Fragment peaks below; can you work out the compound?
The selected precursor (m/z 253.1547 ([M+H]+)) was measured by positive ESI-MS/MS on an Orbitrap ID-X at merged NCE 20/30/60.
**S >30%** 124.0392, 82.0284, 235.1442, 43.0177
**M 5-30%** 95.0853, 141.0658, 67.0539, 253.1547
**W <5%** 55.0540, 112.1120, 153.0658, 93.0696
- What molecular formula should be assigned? C13H20N2O3
- Please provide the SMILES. Cc1noc(C)c1C(=O)NCC1(CO)CCCC1
